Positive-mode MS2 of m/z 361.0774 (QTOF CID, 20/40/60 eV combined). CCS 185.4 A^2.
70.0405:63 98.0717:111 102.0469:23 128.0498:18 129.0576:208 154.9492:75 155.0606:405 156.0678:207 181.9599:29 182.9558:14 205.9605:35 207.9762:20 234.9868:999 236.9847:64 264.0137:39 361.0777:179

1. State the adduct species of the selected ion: [M+H]+
2. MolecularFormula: C15H17BrN6
3. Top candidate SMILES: CCn1nncc1CNCc1cnn(-c2ccc(Br)cc2)c1
4. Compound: {[1-(4-bromophenyl)-1H-pyrazol-4-yl]methyl}[(1-ethyl-1H-1,2,3-triazol-5-yl)methyl]amine
